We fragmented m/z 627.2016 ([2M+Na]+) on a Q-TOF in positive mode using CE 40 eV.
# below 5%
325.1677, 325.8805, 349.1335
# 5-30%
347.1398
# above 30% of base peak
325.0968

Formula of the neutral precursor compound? C16H15FN2O3.
